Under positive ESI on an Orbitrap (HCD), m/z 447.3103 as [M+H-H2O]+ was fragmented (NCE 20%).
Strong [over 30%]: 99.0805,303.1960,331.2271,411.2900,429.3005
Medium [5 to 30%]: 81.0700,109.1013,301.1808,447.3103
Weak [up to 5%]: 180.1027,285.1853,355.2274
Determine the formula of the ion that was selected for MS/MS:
C27H43O5+
Q: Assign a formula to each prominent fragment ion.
429.3005 C27H41O4+; 411.2900 C27H39O3+; 331.2271 C21H31O3+; 303.1960 C19H27O3+; 301.1808 C19H25O3+; 109.1013 C8H13+; 99.0805 C6H11O+; 81.0700 C6H9+
Identify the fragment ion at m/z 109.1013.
C8H13+
Candidate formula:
C27H44O6
Propose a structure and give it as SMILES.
CC(C(O)CCC(C)(C)O)C1CCC2(O)C3=CC(=O)C4CC(O)C(O)CC4(C)C3CCC12C
Has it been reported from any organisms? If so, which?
Polypodium vulgare, Polypodium virginianum, Rhaponticum carthamoides, Spinacia oleracea and others
